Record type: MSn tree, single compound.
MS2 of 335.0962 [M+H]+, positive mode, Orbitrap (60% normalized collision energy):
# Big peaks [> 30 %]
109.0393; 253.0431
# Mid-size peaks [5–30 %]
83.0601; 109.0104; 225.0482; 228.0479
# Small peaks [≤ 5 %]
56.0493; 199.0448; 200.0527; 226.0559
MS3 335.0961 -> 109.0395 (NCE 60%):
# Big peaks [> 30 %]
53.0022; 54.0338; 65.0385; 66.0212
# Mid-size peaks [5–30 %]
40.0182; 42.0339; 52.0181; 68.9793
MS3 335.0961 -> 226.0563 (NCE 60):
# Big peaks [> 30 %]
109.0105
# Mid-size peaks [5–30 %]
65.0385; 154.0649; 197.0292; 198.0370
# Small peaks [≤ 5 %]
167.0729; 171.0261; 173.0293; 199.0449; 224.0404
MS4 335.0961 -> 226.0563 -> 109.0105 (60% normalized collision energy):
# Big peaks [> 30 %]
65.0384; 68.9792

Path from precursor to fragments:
C18H15N4OS+ -(C13H10N2S)-> C5H5N2O+
C18H15N4OS+ -(C5H5N2O)-> C13H10N2S+
Suggest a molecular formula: C18H14N4OS. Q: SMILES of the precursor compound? Cn1nccc1C(=O)Nc1ccc(-c2nc3ccccc3s2)cc1.
